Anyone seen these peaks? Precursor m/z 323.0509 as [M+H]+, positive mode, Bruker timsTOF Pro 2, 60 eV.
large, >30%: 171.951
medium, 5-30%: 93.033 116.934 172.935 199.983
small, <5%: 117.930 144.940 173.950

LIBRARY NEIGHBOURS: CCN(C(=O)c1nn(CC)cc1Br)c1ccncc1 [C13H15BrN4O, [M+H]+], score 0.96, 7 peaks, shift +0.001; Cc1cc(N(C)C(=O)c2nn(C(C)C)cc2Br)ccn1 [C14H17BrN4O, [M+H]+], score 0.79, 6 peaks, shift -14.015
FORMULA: C13H15BrN4O
SMILES: N(CC)(C(=O)c1c(Br)cnn1CC)c1ccncc1
